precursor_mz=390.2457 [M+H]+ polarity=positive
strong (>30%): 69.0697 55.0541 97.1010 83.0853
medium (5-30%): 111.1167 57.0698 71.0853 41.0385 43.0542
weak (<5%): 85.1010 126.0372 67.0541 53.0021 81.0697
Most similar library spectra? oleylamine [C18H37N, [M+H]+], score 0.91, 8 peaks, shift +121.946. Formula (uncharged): C23H35NO2S. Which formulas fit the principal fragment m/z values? 111.1167 C8H15+; 97.1010 C7H13+; 83.0853 C6H11+; 71.0853 C5H11+; 69.0697 C5H9+; 57.0698 C4H9+; 55.0541 C4H7+; 41.0385 C3H5+. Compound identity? Dalcetrapib. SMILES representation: C(=O)(Sc1ccccc1NC(=O)C1(CC(CC)CC)CCCCC1)C(C)C. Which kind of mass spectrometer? Orbitrap ID-X. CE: NCE 60.
